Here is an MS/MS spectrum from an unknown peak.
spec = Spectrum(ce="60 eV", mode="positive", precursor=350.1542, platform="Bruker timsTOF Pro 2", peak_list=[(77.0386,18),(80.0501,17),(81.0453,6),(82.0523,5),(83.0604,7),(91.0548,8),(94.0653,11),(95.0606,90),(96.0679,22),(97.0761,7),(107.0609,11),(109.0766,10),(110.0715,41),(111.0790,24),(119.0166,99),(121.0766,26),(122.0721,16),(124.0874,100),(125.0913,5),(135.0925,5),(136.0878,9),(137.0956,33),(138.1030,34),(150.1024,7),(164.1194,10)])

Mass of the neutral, [M+H]+ basis: 350.1542 - 1.0073 = 349.1469 Da
Accurate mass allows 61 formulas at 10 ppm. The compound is C17H23N3O3S (+2.6 ppm, 8 rings plus double bonds).
Annotated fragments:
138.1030 C7H12N3+, loss of C10H12O3S
124.0874 C6H10N3+, loss of C11H14O3S
121.0766 C7H9N2+, loss of C10H15NO3S
119.0166 C4H7O2S+, loss of C13H17N3O
110.0715 C5H8N3+, loss of C12H16O3S
96.0679 C5H8N2+, loss of C12H16NO3S
95.0606 C5H7N2+, loss of C12H17NO3S
80.0501 C5H6N+, loss of C12H18N2O3S
77.0386 C6H5+, loss of C11H19N3O3S; phenyl
Fragment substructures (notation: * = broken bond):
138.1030 *CCNc1c(C)nn(*)c1C
124.0874 *CNc1c(C)nn(*)c1C
119.0166 *C1CCS(=O)(=O)C1
110.0715 *Nc1c(C)nn(*)c1C
Solution: 3-{3,5-dimethyl-4-[(2-phenoxyethyl)amino]-1H-pyrazol-1-yl}-1lambda6-thiolane-1,1-dione (C17H23N3O3S), SMILES Cc1nn(C2CCS(=O)(=O)C2)c(C)c1NCCOc1ccccc1.
